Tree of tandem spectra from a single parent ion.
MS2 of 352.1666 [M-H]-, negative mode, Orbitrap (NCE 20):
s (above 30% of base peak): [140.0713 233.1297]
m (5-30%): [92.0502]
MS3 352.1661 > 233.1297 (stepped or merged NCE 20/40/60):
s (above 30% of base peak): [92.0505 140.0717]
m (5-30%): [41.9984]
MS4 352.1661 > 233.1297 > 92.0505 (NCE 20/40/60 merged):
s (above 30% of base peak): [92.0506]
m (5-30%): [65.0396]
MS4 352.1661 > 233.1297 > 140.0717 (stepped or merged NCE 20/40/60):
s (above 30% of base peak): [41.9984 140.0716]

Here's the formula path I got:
C20H22N3O3- -(C7H5NO)-> C13H17N2O2- -(C7H11NO2)-> C6H6N-
C20H22N3O3- -(C7H5NO)-> C13H17N2O2- -(C6H7N)-> C7H10NO2-
Question: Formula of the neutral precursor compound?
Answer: C20H23N3O3
Question: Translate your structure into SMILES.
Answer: O=C(Nc1ccccc1)NC1CCCC(OC(=O)Nc2ccccc2)C1
